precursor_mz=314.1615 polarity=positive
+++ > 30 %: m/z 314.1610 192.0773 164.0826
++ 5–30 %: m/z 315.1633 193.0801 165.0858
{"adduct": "[M+H]+", "neutral_mass": "313.1539", "formula": "C16H19N5O2", "rdbe": "10", "smiles": "Cc1ccnc(CNC(=O)C2CC(O)CN2c2ccncn2)c1", "name": "4-hydroxy-N-[(4-methylpyridin-2-yl)methyl]-1-(pyrimidin-4-yl)pyrrolidine-2-carboxamide", "instrument": "Bruker timsTOF Pro 2", "collision_energy": "20 eV", "ccs": "172.9"}
